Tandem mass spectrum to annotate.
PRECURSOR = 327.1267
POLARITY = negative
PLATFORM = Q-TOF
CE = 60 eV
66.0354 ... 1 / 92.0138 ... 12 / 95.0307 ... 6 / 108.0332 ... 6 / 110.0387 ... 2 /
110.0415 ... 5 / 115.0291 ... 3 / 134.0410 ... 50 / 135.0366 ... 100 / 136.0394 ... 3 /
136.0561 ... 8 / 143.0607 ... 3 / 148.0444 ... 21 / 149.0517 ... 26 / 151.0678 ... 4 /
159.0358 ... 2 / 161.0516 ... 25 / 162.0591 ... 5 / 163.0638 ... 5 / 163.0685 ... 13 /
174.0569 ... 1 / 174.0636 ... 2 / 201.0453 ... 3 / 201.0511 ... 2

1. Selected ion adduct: [M-H]-
2. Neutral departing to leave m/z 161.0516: C8H10N2O2
3. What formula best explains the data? C17H17FN4O2
4. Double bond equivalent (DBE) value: 11
5. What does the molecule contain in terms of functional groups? amide, aniline nitrogen, benzene ring, aryl fluoride
6. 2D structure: NC(=O)c1ccc(C(=O)N2CCN(C3CC3)c3ccc(F)cc32)[nH]1
